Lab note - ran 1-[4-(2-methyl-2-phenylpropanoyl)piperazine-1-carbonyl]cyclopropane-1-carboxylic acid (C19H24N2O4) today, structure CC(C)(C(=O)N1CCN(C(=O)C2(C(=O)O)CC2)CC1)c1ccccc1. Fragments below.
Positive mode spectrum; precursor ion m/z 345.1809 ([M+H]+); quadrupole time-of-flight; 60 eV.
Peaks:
BIG PEAKS [> 30 %]: 91.054. MID-SIZE PEAKS [5–30 %]: 189.035, 119.086 [C9H11+]. SMALL PEAKS [≤ 5 %]: 95.012 [C5H3O2+], 79.054 [C6H7+].
CCS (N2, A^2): 180.1
